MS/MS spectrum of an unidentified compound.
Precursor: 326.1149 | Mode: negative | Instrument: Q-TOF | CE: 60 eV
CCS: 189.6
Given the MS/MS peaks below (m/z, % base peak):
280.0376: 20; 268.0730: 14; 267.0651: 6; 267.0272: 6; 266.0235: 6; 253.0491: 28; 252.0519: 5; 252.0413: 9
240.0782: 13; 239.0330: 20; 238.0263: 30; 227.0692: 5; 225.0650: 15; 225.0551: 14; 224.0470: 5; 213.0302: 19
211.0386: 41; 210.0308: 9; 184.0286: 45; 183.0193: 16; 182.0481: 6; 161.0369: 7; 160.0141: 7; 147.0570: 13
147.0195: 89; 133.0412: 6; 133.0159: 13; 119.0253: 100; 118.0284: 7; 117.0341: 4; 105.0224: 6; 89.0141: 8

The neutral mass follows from [M-H]- as 326.1149 + 1.0073 = 327.1222 Da.
Mass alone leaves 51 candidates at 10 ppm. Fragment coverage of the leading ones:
C17H17N3O4 +0.8 ppm, 92%
C11H18N7O3P +4.0 ppm, 82%
C10H14FN9O3 +5.5 ppm, 79%
C8H16F3N9S +6.2 ppm, 90%
C17H17N3O4 is favoured by the fragmentation data (+0.8 ppm; RDBE 11).
So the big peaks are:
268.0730 C14H10N3O3-, loss of C3H6O
252.0413 C13H6N3O3-, loss of C4H10O
240.0782 C13H10N3O2-, loss of C4H6O2
161.0369 C8H5N2O2-, loss of C9H11NO2
160.0141 C7H2N3O2-, loss of C10H14O2
147.0570 C8H7N2O-, loss of C9H9NO3
147.0195 C7H3N2O2-, loss of C10H13NO2
Solution: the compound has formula C17H17N3O4 and SMILES CCc1cc(-c2nc(-c3ccc(OC)c(OC)c3)no2)cc(=O)[nH]1.
Isomers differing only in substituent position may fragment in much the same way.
